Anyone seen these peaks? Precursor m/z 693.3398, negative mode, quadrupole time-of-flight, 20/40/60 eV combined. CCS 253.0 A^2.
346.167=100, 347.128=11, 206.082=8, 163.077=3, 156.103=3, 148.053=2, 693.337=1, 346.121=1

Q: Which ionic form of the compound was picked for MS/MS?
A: [2M-H]-
Q: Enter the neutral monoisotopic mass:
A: 347.1733
Q: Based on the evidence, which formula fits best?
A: C19H25NO5
Q: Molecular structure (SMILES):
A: COc1ccc2c(c1)CC(C(=O)NCC1(C(=O)O)CCCCC1)CO2
Q: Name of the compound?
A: 1-{[(6-methoxy-3,4-dihydro-2H-1-benzopyran-3-yl)formamido]methyl}cyclohexane-1-carboxylic acid
